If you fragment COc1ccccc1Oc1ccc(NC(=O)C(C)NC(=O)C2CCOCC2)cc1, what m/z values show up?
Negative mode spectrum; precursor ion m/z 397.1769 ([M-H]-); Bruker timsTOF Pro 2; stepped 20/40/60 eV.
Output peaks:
[397.177,100] [C22H25N2O5-]
[285.125,47] [C16H17N2O3-]
[107.038,14] [C6H5NO-]
[226.051,12] [C13H8NO3-]
[214.087,12] [C13H12NO2-]
[182.082,10] [C9H12NO3-]
[134.025,9] [C7H4NO2-]
[199.064,5] [C12H9NO2-]
CCS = 218.1
